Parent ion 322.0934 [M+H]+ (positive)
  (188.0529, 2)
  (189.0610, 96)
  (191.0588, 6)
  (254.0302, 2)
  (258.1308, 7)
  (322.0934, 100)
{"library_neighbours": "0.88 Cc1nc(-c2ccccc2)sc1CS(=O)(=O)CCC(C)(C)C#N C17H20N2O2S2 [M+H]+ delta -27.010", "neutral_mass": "321.0857", "candidate_formulas": "C9H21Cl2N3O5 (+0.9 ppm), C16H19NO2S2 (+1.3 ppm), C16H16FNO3S (+8.2 ppm), C11H17FN3O5P (-8.9 ppm); 61 CHNOPSFCl formulas within 10 ppm", "formula": "C16H19NO2S2", "fragments": "189.0610 C11H11NS+", "smiles": "Cc1nc(-c2ccccc2)sc1CS(=O)(=O)C1CCCC1", "instrument": "Bruker timsTOF Pro 2", "collision_energy": "20 eV", "ccs": "176.6"}
